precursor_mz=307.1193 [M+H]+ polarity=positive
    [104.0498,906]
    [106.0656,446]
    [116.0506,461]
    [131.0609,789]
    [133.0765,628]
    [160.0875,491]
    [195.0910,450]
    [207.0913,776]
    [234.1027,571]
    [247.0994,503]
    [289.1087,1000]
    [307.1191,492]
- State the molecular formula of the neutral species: C17H14N4O2
- Name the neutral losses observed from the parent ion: H2O (water) to 289.1087
- Annotation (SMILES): c1(-c2ccccc2)ncc(C(=O)O)c(C=Cc2ccnn2C)n1
- MS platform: Bruker timsTOF Pro 2
- Energy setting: 40 eV
- CCS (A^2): 180.0
